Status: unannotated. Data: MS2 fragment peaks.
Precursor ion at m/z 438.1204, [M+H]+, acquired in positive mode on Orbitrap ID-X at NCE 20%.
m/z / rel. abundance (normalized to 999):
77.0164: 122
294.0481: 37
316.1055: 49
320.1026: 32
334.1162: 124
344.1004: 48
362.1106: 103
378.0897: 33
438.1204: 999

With [M+H]+ as the ion type, we get M = 438.1204 - 1.0073 = 437.1131.
For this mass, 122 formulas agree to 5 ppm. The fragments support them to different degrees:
C12H26F2N5O4PS2 -0.2 ppm, 100%
C19H18F3N5O2S -0.5 ppm, 100%
C13H20FN7O7S +0.5 ppm, 100%
C14H24N5O7PS -0.6 ppm, 100%
C15H24ClN5O6S -1.0 ppm, 100%
Fragments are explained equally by C19H18F3N5O2S and C13H20FN7O7S; identified formula C19H18F3N5O2S (-0.5 ppm, RDBE 12).
Breaking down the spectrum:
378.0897 C18H15F3N3OS+, loss of CH4N2O
362.1106 C18H15F3N3O2+, loss of CH4N2S
344.1004 C18H13F3N3O+, loss of CH6N2OS
334.1162 C17H15F3N3O+, loss of C2H4N2OS
316.1055 C17H13F3N3+, loss of C2H6N2O2S
77.0164 CH5N2S+, loss of C18H14F3N3O2
Each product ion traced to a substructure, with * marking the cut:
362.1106 *CC1C(C)OCC1(*)c1cc(NC(=O)c2cnc(C(F)F)cn2)ccc1F
77.0164 *N=C(N)S*
Identified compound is Elenbecestat; C19H18F3N5O2S; CC1OCC2(c3cc(NC(=O)c4cnc(C(F)F)cn4)ccc3F)N=C(N)SCC12
